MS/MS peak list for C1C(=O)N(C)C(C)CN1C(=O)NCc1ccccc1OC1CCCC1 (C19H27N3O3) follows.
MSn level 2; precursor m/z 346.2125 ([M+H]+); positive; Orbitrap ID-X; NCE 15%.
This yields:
W (below 5%) | 67.0541 / 184.1079 / 346.2123
M (5-30%) | 172.1080 / 278.1499
S (above 30% of base peak) | 107.0489 / 175.1116
